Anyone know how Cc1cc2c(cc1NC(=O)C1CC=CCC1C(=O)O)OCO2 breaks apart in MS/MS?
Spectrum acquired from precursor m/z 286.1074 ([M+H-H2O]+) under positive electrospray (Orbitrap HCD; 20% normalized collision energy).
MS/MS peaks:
286.1074:100[C16H16NO4+] 178.0496:20[C9H8NO3+] 81.0693:16[C6H9+] 228.1016:10[C14H14NO2+] 150.0544:7[C8H8NO2+] 258.1128:6[C15H16NO3+] 135.0433:4[C8H7O2+]
